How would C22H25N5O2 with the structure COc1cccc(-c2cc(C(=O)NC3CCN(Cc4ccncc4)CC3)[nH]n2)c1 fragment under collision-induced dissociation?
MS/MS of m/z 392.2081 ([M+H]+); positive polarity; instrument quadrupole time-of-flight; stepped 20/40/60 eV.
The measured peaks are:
abundant [over 30%]: m/z 175.1235 [C11H15N2+]; 392.2088 [C22H26N5O2+]
less abundant [5 to 30%]: m/z 92.0498 [C6H6N+]; 121.0763 [C7H9N2+]; 147.0988; 200.0823 [C11H10N3O+]; 201.0663 [C11H9N2O2+]
low abundance [up to 5%]: m/z 80.0499 [C5H6N+]; 96.0811 [C6H10N+]; 106.0654 [C7H8N+]; 119.0618 [C7H7N2+]; 145.0648; 173.1080 [C11H13N2+]; 270.1239 [C15H16N3O2+]; 284.1391 [C16H18N3O2+]
Collision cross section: 204.9
